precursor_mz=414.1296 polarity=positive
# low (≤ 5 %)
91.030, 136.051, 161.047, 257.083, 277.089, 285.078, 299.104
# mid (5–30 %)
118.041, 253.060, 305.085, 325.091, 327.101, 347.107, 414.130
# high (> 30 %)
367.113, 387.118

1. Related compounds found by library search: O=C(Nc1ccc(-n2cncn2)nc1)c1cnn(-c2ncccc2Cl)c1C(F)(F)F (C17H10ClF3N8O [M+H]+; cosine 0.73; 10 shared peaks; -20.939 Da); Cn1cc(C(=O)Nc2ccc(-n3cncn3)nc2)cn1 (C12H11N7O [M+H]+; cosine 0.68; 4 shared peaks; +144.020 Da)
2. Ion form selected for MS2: [M+H]+
3. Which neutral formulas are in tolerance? C26H17F2NO2 (-1.0 ppm), C19H14F3N7O (+2.7 ppm), C11H22ClFN9O3P (-7.9 ppm); 181 CHNOPSFCl formulas within 10 ppm
4. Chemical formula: C19H14F3N7O
5. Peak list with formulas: 327.101 C18H11N6O+, 305.085 C17H10FN4O+, 253.060 C12H8F3N2O+
6. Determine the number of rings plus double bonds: 15
7. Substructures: amide; benzene ring; pyridine; pyrazole; trifluoromethyl
8. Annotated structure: Cc1ccccc1-n1ncc(C(=O)Nc2ccc(-n3cncn3)nc2)c1C(F)(F)F
9. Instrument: Bruker timsTOF Pro 2
10. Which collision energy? 40 eV
11. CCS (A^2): 202.0
